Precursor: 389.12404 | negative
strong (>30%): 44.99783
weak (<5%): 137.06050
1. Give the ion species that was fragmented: [M+HCOO]-
2. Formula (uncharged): C19H20O6
3. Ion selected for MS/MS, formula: C20H21O8-
4. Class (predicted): Gamma butyrolactones
5. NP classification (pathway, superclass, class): Terpenoids / Diterpenoids / Colensane and Clerodane diterpenoids
6. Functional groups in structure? lactone; alcohol; furan
7. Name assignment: Teucrin A
8. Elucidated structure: CC1C(O)C2OC(=O)C3=C2C(CCC3)C12CC(c1ccoc1)OC2=O
9. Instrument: Orbitrap ID-X
10. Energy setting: NCE 60%
